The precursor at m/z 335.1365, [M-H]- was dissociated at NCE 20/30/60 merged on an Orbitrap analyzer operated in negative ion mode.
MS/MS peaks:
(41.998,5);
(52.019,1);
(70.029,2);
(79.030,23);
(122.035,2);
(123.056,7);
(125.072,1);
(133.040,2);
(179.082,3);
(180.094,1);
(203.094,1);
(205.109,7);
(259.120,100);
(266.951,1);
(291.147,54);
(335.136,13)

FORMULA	C15H20N4O5
SMILES	COCCC(=O)N1CCC(NC(=O)c2cnc(C(=O)O)cn2)CC1
